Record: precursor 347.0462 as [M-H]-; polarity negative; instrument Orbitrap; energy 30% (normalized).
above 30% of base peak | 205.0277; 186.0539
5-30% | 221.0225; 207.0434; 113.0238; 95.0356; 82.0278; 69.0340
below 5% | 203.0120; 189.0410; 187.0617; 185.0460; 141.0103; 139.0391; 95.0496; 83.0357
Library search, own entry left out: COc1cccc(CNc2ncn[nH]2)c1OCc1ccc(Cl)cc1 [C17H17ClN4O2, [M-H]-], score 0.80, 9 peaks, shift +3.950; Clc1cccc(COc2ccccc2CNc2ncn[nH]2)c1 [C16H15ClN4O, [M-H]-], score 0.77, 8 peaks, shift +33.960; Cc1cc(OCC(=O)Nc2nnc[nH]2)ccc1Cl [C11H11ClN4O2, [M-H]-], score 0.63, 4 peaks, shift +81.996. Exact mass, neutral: 348.0545. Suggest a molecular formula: C16H14Cl2N4O. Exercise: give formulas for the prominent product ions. 221.0225 C9H6ClN4O-; 207.0434 C9H8ClN4-; 205.0277 C9H6ClN4-; 203.0120 C9H4ClN4-; 186.0539 C9H6N4O-; 185.0460 C9H5N4O-; 95.0356 C3H3N4-; 82.0278 C2H2N4-. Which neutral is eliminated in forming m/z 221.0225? C7H7Cl. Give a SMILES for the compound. Clc1ccc(OCc2ccccc2Cl)c(CNc2ncn[nH]2)c1.
